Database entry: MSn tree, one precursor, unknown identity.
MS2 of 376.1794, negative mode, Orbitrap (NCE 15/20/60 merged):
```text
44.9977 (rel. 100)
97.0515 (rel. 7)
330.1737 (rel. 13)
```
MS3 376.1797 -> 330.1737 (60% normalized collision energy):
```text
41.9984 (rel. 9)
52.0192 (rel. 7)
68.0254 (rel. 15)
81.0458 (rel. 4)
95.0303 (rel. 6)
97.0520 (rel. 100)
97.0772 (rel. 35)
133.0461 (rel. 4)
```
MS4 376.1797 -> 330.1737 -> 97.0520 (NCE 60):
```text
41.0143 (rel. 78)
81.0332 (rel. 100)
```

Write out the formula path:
C18H23FN5O3- -(CH2O2)-> C17H21FN5O- -(C14H16FNO)-> C3H5N4-
What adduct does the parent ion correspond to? [M+HCOO]-. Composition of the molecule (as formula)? C17H22FN5O. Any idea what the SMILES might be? CC(C)(C)n1ncnc1CNC(=O)NC1CCc2cc(F)ccc21.
